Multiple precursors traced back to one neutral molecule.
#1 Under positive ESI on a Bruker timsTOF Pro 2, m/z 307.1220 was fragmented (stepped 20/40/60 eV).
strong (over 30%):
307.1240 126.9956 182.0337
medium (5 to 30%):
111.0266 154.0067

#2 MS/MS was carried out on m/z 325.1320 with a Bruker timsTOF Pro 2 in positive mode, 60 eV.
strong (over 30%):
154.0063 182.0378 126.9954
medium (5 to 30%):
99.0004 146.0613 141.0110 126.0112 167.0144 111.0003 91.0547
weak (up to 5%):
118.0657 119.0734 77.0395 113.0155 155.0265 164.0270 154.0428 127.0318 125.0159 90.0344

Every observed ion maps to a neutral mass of 324.1253 from 307.1220 as [M+H-H2O]+; 324.1247 from 325.1320 as [M+H]+.
Formula: C16H21ClN2O3
Fragments: from the [M+H]+ precursor, 182.0378 C9H9ClNO+, 154.0063 C7H5ClNO+, 146.0613 C9H8NO+, 126.9954 C6H4ClO+, 99.0004 C5H4Cl+
Smiles: CN(CC1(CO)CC1)C(=O)CN1CCOc2ccc(Cl)cc21
